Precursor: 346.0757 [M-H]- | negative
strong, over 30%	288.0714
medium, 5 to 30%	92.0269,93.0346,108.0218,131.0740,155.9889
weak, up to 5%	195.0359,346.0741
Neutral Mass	347.0827
Formula	C17H17NO5S
Precursor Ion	C17H16NO5S-
Fragments	288.0714 C15H14NO3S-, 155.9889 C6H4O3S-, 92.0269 C6H4O-
Groups	carboxylic acid; aniline nitrogen; sulfonamide; benzene ring
Smiles	c1c(NS(=O)(=O)c2ccc(OCC(=O)O)cc2)ccc2c1CCC2
Instrument	Bruker timsTOF Pro 2
Collision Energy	stepped 20/40/60 eV
Ccs	173.2
